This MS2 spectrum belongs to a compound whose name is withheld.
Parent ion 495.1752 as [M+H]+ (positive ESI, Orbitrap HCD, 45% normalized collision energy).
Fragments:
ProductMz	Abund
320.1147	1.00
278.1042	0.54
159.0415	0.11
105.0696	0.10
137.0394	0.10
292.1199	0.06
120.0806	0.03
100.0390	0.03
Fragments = 320.1147 C17H14N5O2+; 278.1042 C15H12N5O+; 159.0415 C8H6F3+; 120.0806 C8H10N+
Formula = C25H21F3N6O2
Groups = amide, methoxy, benzene ring, pyrazole, trifluoromethyl
Smiles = c1(CNC(=O)CCc2nnc3c4cc(-c5ccc(OC)cc5)nn4ccn23)ccccc1C(F)(F)F
